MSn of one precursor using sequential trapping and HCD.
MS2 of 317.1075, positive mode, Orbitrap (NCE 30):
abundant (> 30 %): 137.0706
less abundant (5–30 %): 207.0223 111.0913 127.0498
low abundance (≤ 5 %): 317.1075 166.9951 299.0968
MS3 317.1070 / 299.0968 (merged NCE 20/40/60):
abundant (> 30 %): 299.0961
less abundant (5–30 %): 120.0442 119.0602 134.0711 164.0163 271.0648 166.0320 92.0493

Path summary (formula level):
C15H17N4O2S+, minus H2O gives C15H15N4OS+
1. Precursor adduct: [M+H]+
2. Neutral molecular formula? C15H16N4O2S
3. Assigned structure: CCn1nc(C)cc1C(=O)Nc1nc2ccc(OC)cc2s1
